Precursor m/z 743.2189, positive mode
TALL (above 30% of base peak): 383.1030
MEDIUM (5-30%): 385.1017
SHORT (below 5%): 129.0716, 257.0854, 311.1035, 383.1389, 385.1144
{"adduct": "[2M+Na]+", "neutral_mass": "360.1144", "formula": "C18H20N2O4S", "groups": "ester; methoxy; thioether; benzene ring; pyrimidine", "smiles": "C=CCSc1nc2cc(C(=O)OC)ccc2c(=O)n1CC1CCCO1", "name": "methyl 4-oxo-3-[(oxolan-2-yl)methyl]-2-(prop-2-en-1-ylsulfanyl)-3,4-dihydroquinazoline-7-carboxylate", "instrument": "Bruker timsTOF Pro 2", "collision_energy": "60 eV", "ccs": "254.7"}
